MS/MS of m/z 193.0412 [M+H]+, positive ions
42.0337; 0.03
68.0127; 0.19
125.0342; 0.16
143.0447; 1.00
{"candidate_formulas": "C10H9O2P (-0.5 ppm), C11H9ClO (-1.4 ppm), C6H6F2N2O3 (-3.8 ppm); 4 CHNOPSFCl formulas within 5 ppm", "formula": "C6H6F2N2O3", "groups": "carboxylic acid, pyrazole", "smiles": "Cn1nc(C(=O)O)cc1OC(F)F", "instrument": "Orbitrap ID-X", "collision_energy": "60% (normalized)"}
